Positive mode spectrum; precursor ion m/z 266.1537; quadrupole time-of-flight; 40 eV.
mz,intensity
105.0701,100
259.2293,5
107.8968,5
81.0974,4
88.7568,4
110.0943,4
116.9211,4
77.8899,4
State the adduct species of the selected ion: [M+H-NH3]+. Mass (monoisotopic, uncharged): 282.1732. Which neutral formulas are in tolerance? C18H22N2O (-0.9 ppm), C12H24F2N2O3 (-9.0 ppm), C10H23FN4O4 (+9.4 ppm); 14 CHNOPSFCl formulas within 10 ppm. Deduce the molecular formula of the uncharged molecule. C18H22N2O. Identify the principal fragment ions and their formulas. 105.0701 C8H9+. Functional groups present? amide; primary amine; benzene ring. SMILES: Cc1ccccc1CN(C)C(=O)C(CN)c1ccccc1. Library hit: 3-amino-N-methyl-N-[(2-methylphenyl)methyl]-2-phenylpropanamide.
